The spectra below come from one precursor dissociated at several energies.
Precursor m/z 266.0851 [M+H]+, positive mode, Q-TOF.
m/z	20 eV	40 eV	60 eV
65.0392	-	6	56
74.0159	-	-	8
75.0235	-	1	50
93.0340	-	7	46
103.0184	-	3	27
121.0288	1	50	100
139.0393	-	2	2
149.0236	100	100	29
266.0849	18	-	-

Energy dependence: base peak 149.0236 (C8H5O3+) at low CE -> 121.0288 (C7H5O2+) at high CE.
Q: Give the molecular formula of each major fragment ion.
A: 149.0236 C8H5O3+; 121.0288 C7H5O2+; 103.0184 C7H3O+; 93.0340 C6H5O+; 75.0235 C6H3+; 65.0392 C5H5+
Q: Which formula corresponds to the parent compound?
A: C13H15NO3S
Q: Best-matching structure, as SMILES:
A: O=C(O)c1ccc(C(=O)N2CCCSCC2)cc1
